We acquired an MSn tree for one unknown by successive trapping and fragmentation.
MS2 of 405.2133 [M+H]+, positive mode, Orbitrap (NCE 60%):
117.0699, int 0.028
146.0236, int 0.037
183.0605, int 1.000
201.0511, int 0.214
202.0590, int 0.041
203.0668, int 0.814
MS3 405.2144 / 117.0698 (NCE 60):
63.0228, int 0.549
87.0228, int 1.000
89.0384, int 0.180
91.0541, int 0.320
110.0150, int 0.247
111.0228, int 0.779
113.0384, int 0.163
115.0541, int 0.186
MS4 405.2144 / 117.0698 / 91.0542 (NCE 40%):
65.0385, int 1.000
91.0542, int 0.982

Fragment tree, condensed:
C26H27F2N2+, minus C17H18F2N2 gives C9H9+, minus C2H2 gives C7H7+
FORMULA	C26H26F2N2
CLASS	Benzene and substituted derivatives / Diphenylmethanes
SMILES	Fc1ccc(C(c2ccc(F)cc2)N2CCN(CC=Cc3ccccc3)CC2)cc1
NAME	flunarizine
